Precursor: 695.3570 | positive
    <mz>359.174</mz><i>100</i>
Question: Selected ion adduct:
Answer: [2M+Na]+
Question: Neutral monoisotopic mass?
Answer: 336.1838
Question: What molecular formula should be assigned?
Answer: C21H24N2O2
Question: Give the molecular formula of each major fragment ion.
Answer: 359.174 C21H24N2NaO2+
Question: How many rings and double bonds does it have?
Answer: 11
Question: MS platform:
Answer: Bruker timsTOF Pro 2
Question: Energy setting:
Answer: 20 eV
Question: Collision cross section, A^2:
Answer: 265.4
